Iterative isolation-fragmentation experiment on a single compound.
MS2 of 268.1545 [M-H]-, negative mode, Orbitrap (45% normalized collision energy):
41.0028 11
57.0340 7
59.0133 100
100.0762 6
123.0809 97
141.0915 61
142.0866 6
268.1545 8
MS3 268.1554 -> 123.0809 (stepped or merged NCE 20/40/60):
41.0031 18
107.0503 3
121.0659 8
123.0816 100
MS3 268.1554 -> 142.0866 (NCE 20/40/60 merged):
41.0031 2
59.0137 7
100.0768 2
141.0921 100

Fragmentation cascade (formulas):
C14H22NO4- -(C6H11NO3)-> C8H11O-
C14H22NO4- -(C7H10O2)-> C7H12NO2-
formula	C14H23NO4
smiles	O=C(CC1(CC(=O)O)CCCC1)N1CCOCC1C
